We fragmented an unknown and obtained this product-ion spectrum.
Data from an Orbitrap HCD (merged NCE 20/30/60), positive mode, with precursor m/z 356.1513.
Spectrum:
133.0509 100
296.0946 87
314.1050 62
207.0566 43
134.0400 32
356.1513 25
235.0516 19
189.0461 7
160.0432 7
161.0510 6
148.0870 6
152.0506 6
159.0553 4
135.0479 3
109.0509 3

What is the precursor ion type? [M+H]+. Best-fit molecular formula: C18H18FN5O2. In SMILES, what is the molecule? CC(C)N(C(=O)c1nn(-c2ccc(F)cc2)ccc1=O)c1cnn(C)c1.
